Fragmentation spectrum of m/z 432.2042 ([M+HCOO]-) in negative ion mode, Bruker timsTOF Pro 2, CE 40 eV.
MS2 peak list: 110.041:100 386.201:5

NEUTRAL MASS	387.2071
FORMULA	C20H26FN5O2
FRAGMENTS	386.201 C20H25FN5O2-; 110.041 C6H5FN-
NEUTRAL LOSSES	CH2O2 (formic acid from the adduct) to 386.201
GROUPS	amide, lactam, pyridine, pyrazole, aryl fluoride
SMILES	Cn1cc(C2C(CNC(=O)Cc3ccc(F)cn3)CC(=O)N2C(C)(C)C)cn1
